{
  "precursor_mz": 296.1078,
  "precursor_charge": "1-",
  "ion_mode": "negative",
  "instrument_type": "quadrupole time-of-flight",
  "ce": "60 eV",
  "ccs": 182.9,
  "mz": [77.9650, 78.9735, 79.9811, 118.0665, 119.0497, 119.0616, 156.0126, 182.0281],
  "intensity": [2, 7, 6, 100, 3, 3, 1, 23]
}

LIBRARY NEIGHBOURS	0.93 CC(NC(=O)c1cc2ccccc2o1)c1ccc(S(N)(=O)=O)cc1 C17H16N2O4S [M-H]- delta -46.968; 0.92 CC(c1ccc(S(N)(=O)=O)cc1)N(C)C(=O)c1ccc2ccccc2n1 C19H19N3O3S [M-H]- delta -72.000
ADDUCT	[M-H]-
CANDIDATE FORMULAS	C13H19N3O3S (+1.2 ppm), C8H20ClN7OS (+4.1 ppm), C15H17F2NO3 (-8.7 ppm); 32 CHNOPSFCl formulas within 10 ppm
FORMULA	C13H19N3O3S
PRECURSOR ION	C13H18N3O3S-
FRAGMENTS	182.0281 C8H8NO2S-; 118.0665 C8H8N-; 79.9811 H2NO2S-; 78.9735 HNO2S-
GROUPS	sulfonamide, urea, benzene ring, pyrrolidine
SMILES	CC(NC(=O)N1CCCC1)c1ccc(S(N)(=O)=O)cc1
